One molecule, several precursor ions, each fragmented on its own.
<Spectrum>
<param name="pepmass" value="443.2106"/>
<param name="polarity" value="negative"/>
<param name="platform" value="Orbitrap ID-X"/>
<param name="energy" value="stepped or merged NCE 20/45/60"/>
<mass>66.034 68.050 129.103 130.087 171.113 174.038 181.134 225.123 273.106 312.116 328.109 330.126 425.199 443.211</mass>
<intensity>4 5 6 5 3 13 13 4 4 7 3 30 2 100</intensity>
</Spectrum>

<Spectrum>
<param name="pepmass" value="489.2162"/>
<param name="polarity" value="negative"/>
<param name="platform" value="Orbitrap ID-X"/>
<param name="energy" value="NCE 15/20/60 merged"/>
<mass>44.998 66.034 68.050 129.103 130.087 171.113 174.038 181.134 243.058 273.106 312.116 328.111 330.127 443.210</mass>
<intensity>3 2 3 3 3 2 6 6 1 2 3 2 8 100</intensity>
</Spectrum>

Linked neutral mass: 444.2179 from 443.2106 as [M-H]-, 444.2180 from 489.2162 as [M+HCOO]-
Neutral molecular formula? C23H32N4O3S
Annotate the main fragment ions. from the [M+HCOO]- precursor, 443.210 C23H31N4O3S-; 330.127 C17H20N3O2S-; 181.134 C10H17N2O-; 174.038 C10H8NS-; 129.103 C6H13N2O-
Top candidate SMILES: Cc1ncsc1-c1ccc(C(C)NC(=O)C2CC(O)CN2C(=O)C(N)C(C)(C)C)cc1
Name: E3 ligase Ligand 1A
